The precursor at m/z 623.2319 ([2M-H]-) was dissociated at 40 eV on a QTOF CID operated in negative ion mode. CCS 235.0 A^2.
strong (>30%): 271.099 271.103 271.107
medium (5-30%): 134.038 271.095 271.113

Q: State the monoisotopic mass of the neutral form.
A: 312.1198
Q: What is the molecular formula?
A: C14H15F3N4O
